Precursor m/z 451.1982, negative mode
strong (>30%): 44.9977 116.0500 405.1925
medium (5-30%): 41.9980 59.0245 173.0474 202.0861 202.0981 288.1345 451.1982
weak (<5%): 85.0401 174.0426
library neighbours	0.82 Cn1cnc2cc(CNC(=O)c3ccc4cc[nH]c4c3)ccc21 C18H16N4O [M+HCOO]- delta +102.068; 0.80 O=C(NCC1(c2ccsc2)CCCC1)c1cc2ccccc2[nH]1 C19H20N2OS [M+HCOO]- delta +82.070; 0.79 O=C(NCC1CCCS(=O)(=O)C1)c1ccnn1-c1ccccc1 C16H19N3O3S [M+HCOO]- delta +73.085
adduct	[M+HCOO]-
candidate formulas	C23H26N4O3 (-1.2 ppm), C15H28ClFN8O2 (-1.9 ppm), C12H28F2N6O7 (+3.1 ppm); 49 CHNOPSFCl formulas within 5 ppm
formula	C23H26N4O3
smiles	CCOc1ccc(N2CC(NC(=O)NCCn3ccc4ccccc43)CC2=O)cc1
instrument	Orbitrap ID-X
collision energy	stepped or merged NCE 15/20/60
